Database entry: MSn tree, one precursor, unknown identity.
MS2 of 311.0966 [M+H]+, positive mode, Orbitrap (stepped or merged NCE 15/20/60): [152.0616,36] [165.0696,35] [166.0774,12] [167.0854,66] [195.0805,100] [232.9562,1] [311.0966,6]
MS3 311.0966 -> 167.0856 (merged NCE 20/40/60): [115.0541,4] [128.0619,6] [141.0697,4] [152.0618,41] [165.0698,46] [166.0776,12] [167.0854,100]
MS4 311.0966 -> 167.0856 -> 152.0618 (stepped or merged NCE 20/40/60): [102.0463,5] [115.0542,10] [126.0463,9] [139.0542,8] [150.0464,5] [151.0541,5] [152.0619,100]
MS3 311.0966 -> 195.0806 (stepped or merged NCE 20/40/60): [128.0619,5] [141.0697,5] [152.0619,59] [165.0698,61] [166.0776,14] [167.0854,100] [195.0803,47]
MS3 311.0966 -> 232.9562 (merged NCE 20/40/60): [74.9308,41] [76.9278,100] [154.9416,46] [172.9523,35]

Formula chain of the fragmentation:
C16H15N4OS+ -(C3H4N4OS)-> C13H11+ -(CH3)-> C12H8+
C16H15N4OS+ -(C2H4N4S)-> C14H11O+
- Molecular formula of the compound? C16H14N4OS
- Structural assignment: Cn1nnnc1SC(C(=O)c1ccccc1)c1ccccc1
